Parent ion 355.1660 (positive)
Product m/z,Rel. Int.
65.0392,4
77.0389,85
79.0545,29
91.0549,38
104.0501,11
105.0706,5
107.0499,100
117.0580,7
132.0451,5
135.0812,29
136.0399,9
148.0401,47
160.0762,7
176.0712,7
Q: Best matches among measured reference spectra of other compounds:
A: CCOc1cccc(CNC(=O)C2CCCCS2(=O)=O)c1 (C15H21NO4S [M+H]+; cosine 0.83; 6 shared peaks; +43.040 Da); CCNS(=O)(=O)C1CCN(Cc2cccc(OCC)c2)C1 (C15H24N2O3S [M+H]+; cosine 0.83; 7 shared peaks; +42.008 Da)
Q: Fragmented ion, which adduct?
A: [M+H]+
Q: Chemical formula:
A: C20H22N2O4
Q: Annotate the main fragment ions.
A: 148.0401 C8H6NO2+, 107.0499 C7H7O+, 91.0549 C7H7+, 79.0545 C6H7+, 77.0389 C6H5+
Q: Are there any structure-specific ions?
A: 91.0549 = benzyl/tropylium; 77.0389 = phenyl
Q: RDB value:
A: 11
Q: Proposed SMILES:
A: n1(CCCC(=O)NCc2cccc(OCC)c2)c(=O)oc2ccccc21
Q: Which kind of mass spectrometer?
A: Bruker timsTOF Pro 2
Q: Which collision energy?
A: 60 eV
Q: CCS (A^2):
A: 192.5
